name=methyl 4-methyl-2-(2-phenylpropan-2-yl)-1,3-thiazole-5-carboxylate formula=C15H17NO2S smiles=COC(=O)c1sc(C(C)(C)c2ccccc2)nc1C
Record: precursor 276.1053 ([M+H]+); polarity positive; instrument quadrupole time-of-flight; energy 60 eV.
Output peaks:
91.0543 100
245.0513 11
70.9951 10
126.0015 7
158.0277 5
98.0060 4
260.0745 4
185.0303 4
